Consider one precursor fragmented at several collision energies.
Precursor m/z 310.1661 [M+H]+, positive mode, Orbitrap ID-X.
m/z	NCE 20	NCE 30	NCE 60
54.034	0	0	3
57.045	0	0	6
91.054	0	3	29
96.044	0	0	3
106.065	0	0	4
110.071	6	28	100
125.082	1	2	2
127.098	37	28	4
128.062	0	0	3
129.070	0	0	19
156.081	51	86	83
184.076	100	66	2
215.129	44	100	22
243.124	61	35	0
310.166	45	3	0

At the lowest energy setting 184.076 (C12H10NO+) is the base peak; at the highest, 110.071 (C5H8N3+) is.
1. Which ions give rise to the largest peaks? 243.124 C13H15N4O+; 215.129 C12H15N4+; 184.076 C12H10NO+; 156.081 C11H10N+; 127.098 C5H11N4+; 110.071 C5H8N3+; 91.054 C7H7+
2. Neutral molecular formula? C17H19N5O
3. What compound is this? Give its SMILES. c1ccccc1C(C(=O)NCCc1ncn(C)n1)n1cccc1
